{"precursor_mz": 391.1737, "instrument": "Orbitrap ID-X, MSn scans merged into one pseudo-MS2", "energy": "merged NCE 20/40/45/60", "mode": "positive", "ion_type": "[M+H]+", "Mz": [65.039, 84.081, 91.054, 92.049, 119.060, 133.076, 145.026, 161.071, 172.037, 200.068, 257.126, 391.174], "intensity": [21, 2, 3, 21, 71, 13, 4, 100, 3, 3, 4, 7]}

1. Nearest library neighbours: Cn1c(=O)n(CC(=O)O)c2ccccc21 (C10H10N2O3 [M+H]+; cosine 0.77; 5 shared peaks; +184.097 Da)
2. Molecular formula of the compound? C20H21F3N4O
3. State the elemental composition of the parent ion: C20H22F3N4O+
4. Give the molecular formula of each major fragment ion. 257.126 C13H16F3N2+; 200.068 C10H9F3N+; 161.071 C9H9N2O+; 145.026 C7H4F3+; 133.076 C8H9N2+; 119.060 C7H7N2+; 92.049 C6H6N+; 65.039 C5H5+
5. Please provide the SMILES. c12ccccc1n(CCN1CCN(c3cccc(C(F)(F)F)c3)CC1)c(=O)[nH]2
6. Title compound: Flibanserin
